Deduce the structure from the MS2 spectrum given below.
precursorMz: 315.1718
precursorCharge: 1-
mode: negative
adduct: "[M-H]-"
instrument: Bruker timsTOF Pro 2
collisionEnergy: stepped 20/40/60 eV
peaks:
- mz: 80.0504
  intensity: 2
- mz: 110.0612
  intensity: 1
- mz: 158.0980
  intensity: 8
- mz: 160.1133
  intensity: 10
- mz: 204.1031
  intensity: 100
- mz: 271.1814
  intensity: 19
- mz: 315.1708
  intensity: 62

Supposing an [M-H]- ion, M works out to 315.1718 + 1.0073 = 316.1791 Da.
24 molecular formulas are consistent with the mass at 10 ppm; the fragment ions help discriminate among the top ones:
C9H26FN6O3P +0.9 ppm, 98%
C18H24N2O3 +1.2 ppm, 100%
C8H22F2N8O3 +2.5 ppm, 98%
C12H25N6O2P +4.5 ppm, 100%
C11H21FN8O2 +6.1 ppm, 100%
Parsimony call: C18H24N2O3 (+1.2 ppm, RDBE 8) beats C12H25N6O2P, which covers the fragments equally but needs more heteroatom kinds.
Top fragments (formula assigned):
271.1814 C17H23N2O-, loss of carbon dioxide (CO2)
204.1031 C12H14NO2-, loss of C6H9NO
160.1133 C11H14N-, loss of C7H9NO3
158.0980 C11H12N-, loss of C7H11NO3
Explained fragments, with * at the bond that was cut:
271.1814 *c1ccccc1C1CCN(C(=O)NCC2CC2C)CC1
204.1031 *N1CCC(c2ccccc2C(=O)O)CC1
160.1133 *c1ccccc1C1CCN(*)CC1
158.0980 *c1ccccc1C1CCN(*)CC1
Identified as CC1CC1CNC(=O)N1CCC(c2ccccc2C(=O)O)CC1 (molecular formula C18H24N2O3).
